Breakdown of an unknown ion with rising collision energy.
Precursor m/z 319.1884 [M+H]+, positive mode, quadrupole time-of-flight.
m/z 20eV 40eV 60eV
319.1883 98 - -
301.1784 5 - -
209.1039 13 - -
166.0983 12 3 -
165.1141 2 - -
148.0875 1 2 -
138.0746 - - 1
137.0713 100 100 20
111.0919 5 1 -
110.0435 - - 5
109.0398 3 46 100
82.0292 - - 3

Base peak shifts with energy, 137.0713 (C7H9N2O+) first, then 109.0398 (C5H5N2O+) at the top of the ramp.
{"fragments": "209.1039 C9H13N4O2+; 166.0983 C8H12N3O+; 137.0713 C7H9N2O+; 109.0398 C5H5N2O+", "formula": "C15H22N6O2", "smiles": "CCn1cc(C(=O)NCC2CCC(c3nc(C)n[nH]3)O2)c(C)n1"}
